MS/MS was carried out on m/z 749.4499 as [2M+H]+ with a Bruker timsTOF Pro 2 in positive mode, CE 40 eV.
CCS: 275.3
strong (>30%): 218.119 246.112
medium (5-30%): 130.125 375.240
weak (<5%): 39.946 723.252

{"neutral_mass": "374.2206", "formula": "C21H30N2O4", "fragments": "246.112 C14H16NO3+; 218.119 C13H16NO2+", "rdbe": "8", "groups": "amide, methoxy, benzene ring, pyrrolidine", "smiles": "C1(C(=O)N2CCCC(OC)CC2)CCCN1C(=O)c1ccccc1OCC"}
